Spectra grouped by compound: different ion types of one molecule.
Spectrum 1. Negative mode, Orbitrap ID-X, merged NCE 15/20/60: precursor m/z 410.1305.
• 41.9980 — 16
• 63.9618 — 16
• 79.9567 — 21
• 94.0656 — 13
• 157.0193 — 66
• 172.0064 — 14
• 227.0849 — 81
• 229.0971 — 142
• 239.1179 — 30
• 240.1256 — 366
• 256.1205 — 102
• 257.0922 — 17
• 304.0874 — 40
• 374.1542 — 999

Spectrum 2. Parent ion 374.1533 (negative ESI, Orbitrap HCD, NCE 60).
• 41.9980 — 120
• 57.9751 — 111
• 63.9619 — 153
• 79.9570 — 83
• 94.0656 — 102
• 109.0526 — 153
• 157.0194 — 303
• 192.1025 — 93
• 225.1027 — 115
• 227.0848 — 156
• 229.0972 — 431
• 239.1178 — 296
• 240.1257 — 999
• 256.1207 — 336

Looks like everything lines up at 375.1611 from 410.1305 as [M+Cl]-; 375.1606 from 374.1533 as [M-H]- neutral.
Question: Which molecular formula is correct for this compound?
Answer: C19H25N3O3S
Question: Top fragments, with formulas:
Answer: from the [M-H]- precursor, 240.1257 C15H16N2O-, 239.1178 C15H15N2O-, 227.0848 C10H15N2O2S-, 157.0194 C6H7NO2S-, 63.9619 O2S-
Question: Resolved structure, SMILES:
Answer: Cc1cccc(NC(=O)c2[nH]c(C)c(S(=O)(=O)N3CCCC3)c2C)c1C
Question: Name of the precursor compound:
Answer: N-(2,3-DIMETHYLPHENYL)-3,5-DIMETHYL-4-(PYRROLIDINE-1-SULFONYL)-1H-PYRROLE-2-CARBOXAMIDE
